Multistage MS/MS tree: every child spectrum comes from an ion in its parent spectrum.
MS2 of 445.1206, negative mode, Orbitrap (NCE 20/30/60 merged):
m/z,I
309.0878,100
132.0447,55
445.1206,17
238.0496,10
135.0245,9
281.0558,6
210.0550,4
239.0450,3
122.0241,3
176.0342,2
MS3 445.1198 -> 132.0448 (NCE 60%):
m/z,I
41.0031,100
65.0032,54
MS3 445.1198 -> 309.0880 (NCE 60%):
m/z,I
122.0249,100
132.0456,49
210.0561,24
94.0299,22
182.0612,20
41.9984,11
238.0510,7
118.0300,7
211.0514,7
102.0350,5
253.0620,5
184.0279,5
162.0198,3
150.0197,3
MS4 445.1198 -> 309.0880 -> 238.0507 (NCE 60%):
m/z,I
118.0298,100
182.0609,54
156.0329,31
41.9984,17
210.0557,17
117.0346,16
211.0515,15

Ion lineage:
C25H18FN2O5- -(C17H12FNO4)-> C8H6NO-
C25H18FN2O5- -(C8H5FO)-> C17H13N2O4- -(C3H5NO)-> C14H8NO3-
1. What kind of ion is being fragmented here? [M-H]-
2. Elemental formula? C25H19FN2O5
3. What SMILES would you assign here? O=C(Cc1ccc(F)cc1)Nc1c(C(=O)Nc2ccc3c(c2)OCCO3)oc2ccccc12
